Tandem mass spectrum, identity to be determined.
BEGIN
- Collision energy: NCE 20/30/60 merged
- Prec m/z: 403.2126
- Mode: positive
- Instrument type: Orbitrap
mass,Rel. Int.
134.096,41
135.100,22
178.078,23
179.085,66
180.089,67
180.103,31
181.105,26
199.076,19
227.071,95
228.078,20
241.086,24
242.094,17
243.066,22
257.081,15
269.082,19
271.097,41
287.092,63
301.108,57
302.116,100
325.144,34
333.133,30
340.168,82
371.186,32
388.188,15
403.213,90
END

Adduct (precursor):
[M+H]+
Neutral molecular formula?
C23H30O6
Class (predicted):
Tannins / Hydrolyzable tannins
Q: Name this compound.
Schisanhenol
Structure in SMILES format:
c12c(cc(OC)c(OC)c1O)CC(C)C(C)Cc1cc(OC)c(OC)c(OC)c1-2
